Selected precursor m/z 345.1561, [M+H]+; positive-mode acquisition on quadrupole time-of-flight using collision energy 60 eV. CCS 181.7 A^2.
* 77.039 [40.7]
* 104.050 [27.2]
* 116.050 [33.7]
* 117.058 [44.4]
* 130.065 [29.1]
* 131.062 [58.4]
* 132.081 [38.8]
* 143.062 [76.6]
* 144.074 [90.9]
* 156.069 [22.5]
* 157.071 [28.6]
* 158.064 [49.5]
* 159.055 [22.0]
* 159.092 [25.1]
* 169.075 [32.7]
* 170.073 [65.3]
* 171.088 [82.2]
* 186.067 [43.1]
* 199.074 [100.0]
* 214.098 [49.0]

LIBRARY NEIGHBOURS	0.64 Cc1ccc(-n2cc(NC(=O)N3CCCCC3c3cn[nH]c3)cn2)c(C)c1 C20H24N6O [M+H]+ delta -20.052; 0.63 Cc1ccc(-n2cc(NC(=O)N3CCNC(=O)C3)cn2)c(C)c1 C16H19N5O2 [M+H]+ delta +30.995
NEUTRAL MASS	344.1485
CANDIDATE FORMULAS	C17H20N4O4 (+1.1 ppm), C18H21FN4S (+5.0 ppm), C14H26F2O5S (+5.6 ppm); 62 CHNOPSFCl formulas within 10 ppm
FORMULA	C17H20N4O4
FRAGMENTS	214.098 C12H12N3O+; 186.067 C10H8N3O+; 170.073 C10H8N3+; 143.062 C9H7N2+; 77.039 C6H5+
SMILES	OC(=O)C1CN(C(=O)Nc2cnn(-c3ccccc3)c2CC)CCO1
